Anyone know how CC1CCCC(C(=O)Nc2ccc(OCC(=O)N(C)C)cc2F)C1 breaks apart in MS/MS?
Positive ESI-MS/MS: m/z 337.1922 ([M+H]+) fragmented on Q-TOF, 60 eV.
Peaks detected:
140.051:8[C7H7FNO+] 127.043:100[C6H6FNO+] 126.035:5[C6H5FNO+] 112.056:8[C6H7FN+] 98.040:14[C5H5FN+] 97.101:12[C7H13+] 95.029:2[C6H4F+] 92.049:5[C6H6N+] 87.067:4[C4H9NO+]
